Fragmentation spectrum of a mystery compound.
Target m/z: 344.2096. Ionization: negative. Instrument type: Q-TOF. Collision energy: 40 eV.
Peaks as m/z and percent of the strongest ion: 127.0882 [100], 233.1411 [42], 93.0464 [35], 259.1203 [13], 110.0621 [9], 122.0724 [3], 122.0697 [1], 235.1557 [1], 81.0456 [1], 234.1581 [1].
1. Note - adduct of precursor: [M-H]-
2. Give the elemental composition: C18H27N5O2
3. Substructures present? amide, urea, piperidine, pyrazole
4. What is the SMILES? O=C(NC1CCCC1)N1CCCC(C(=O)N2CCc3[nH]ncc3C2)C1
